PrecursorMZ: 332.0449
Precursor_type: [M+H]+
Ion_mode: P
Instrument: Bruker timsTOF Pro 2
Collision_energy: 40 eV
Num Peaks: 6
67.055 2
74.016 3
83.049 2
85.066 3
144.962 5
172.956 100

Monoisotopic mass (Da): 331.0378. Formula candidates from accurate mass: C14H15Cl2NO4 (-0.6 ppm), C13H15ClFN3S2 (-1.1 ppm), C11H14ClF3NO3P (+7.3 ppm); 88 CHNOPSFCl formulas within 10 ppm. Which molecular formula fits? C14H15Cl2NO4. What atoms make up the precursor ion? C14H16Cl2NO4+. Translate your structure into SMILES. O=C(O)CN(C(=O)c1cccc(Cl)c1Cl)C1CCOCC1.
